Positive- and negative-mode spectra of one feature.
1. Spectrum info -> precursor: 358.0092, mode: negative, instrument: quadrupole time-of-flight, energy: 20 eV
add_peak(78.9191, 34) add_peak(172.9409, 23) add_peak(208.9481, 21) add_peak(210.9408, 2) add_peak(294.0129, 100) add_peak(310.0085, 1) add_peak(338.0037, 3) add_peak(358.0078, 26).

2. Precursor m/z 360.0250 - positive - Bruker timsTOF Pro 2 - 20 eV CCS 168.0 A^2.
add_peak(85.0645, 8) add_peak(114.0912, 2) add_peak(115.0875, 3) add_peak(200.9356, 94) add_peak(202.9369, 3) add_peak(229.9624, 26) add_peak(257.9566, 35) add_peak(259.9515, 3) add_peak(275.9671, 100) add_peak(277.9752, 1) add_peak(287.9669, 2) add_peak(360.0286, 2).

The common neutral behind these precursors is 359.0165 from 358.0092 as [M-H]-; 359.0177 from 360.0250 as [M+H]+.
{"formula": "C14H15BrFNO4", "fragments": "from the [M-H]- precursor, 338.0037 C14H13BrNO4-; 294.0129 C13H13BrNO2-; 208.9481 C8H4BrNO-; 172.9409 C6H3BrF-; 78.9191 Br-", "name": "2-[1-(5-bromo-2-fluorophenyl)-N-(oxan-4-yl)formamido]acetic acid", "smiles": "O=C(O)CN(C(=O)c1cc(Br)ccc1F)C1CCOCC1"}
